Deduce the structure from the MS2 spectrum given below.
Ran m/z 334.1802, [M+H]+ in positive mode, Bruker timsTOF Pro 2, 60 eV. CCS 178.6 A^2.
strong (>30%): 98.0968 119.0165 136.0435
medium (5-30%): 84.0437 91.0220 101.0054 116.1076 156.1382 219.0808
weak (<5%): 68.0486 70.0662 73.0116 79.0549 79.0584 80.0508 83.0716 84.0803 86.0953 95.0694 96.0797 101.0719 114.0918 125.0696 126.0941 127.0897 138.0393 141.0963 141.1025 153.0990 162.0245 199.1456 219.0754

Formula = C14H27N3O4S
Name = 1-[2-(2,6-dimethylmorpholin-4-yl)propyl]-3-(1,1-dioxo-1lambda6-thiolan-3-yl)urea
Smiles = O=S1(=O)CCC(NC(=O)NCC(C)N2CC(C)OC(C)C2)C1
